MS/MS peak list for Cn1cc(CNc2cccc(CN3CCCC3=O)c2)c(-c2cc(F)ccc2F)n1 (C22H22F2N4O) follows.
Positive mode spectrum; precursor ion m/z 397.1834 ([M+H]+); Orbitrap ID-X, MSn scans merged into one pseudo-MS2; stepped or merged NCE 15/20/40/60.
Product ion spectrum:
120.081 100 C8H10N+
166.046 28
207.073 27 C11H9F2N2+
77.039 14 C6H5+
95.049 14
203.118 13 C12H15N2O+
195.073 12 C10H9F2N2+
146.040 12
103.054 10 C8H7+
93.057 9
118.065 9 C8H8N+
91.054 8 C7H7+
65.039 6
151.035 6
51.023 5 C4H3+
42.034 4 C2H4N+
99.023 4 C8H3+
93.070 4 C7H9+
80.049 4 C5H6N+
119.073 3
